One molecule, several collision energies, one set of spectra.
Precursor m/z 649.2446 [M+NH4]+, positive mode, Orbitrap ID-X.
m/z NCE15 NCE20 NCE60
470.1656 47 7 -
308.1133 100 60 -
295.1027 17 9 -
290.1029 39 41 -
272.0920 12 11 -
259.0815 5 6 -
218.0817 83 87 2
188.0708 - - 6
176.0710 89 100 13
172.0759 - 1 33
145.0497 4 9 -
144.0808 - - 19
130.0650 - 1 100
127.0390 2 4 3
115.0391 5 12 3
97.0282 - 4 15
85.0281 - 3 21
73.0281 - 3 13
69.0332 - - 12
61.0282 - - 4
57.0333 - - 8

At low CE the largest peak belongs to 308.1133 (C15H18NO6+); by high CE, 130.0650 (C9H8N+) is largest.
- Fragment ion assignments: 470.1656 C21H28NO11+, 308.1133 C15H18NO6+, 295.1027 C11H19O9+, 290.1029 C15H16NO5+, 272.0920 C15H14NO4+, 218.0817 C12H12NO3+, 176.0710 C10H10NO2+, 172.0759 C11H10NO+
- Suggest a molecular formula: C27H37NO16
- Suggested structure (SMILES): O=C(O)Cc1cn(C2OCC(OC3OC(CO)C(O)C(O)C3O)C(O)C2OC2OC(CO)C(O)C(O)C2O)c2ccccc12
